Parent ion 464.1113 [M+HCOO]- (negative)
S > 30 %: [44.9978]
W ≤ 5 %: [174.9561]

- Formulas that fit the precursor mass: C20H22FN3O2S2 (-1.6 ppm), C14H19ClF5N5O2 (-3.9 ppm), C11H23Cl2F4N5O3 (+4.0 ppm); 103 CHNOPSFCl formulas within 5 ppm
- Assigned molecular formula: C20H22FN3O2S2
- Structure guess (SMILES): CCN(CC)c1nc2sc(C(=O)N3CCC(O)(c4ccc(F)cc4)C3)cc2s1
- Instrument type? Orbitrap ID-X
- Energy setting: NCE 15
